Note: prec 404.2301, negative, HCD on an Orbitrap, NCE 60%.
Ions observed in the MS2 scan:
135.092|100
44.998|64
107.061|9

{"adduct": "[M+HCOO]-", "neutral_mass": "359.2321", "formula": "C19H29N5O2", "smiles": "O=C(Cc1n[nH]c2c1CCCC2)NC1CCCN(C(=O)N2CCCC2)C1"}
